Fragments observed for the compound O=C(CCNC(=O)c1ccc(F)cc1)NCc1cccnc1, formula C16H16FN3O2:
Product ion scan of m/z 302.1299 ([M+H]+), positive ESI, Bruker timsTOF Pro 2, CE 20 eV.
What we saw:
# +++ [> 30 %]
109.077, 123.025, 194.062, 302.131
# ++ [5–30 %]
152.051, 163.088
# + [≤ 5 %]
92.050
